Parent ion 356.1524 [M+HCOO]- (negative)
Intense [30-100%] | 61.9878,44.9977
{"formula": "C17H18FN5", "precursor_ion": "C18H19FN5O2-", "smiles": "CCc1cc(NC(C)c2nnnn2-c2ccccc2)ccc1F", "instrument": "Orbitrap ID-X", "collision_energy": "NCE 60"}
